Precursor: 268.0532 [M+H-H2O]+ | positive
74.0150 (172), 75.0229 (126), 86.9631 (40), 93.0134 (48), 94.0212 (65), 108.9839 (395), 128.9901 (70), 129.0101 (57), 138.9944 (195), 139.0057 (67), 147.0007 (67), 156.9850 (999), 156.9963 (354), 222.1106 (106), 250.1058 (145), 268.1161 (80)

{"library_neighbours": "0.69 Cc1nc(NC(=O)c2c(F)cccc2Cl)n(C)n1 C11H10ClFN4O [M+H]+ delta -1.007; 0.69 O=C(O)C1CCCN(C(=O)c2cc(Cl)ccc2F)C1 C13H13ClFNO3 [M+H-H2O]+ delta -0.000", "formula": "C13H13ClFNO3", "fragments": "156.9850 C7H3ClFO+; 138.9944 C7H4ClO+; 108.9839 C6H2Cl+; 75.0229 C6H3+; 74.0150 C6H2+", "smiles": "O=C(O)C1CCCN(C(=O)c2c(F)cccc2Cl)C1", "instrument": "Orbitrap ID-X, MSn scans merged into one pseudo-MS2", "collision_energy": "merged NCE 20/30/40/60"}
